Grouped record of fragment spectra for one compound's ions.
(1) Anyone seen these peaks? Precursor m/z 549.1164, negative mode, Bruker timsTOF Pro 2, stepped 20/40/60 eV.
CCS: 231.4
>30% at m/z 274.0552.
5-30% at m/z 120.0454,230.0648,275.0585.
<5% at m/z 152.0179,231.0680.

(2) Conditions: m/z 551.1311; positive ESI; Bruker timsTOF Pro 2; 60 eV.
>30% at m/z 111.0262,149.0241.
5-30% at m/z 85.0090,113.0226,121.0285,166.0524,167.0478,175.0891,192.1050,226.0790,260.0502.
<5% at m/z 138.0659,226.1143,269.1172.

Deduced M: 275.0618 from 549.1164 as [2M-H]-, 275.0619 from 551.1311 as [2M+H]+.
Formula	C14H13NO3S
Fragments	from the [2M-H]- precursor, 274.0552 C14H12NO3S-, 230.0648 C13H12NOS-, 152.0179 C7H6NOS-, 120.0454 C7H6NO-
Smiles	O=C(O)c1cccc(C(=O)NCCc2ccsc2)c1
